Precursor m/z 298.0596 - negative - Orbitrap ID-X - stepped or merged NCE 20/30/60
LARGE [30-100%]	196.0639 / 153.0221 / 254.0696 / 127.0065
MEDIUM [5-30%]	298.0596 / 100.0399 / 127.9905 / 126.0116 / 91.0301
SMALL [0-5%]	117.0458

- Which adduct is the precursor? [M-H]-
- Suggest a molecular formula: C12H14ClN3O4
- SMILES: O=C(O)c1cnc(N2CCN(C(=O)CO)CC2)c(Cl)c1
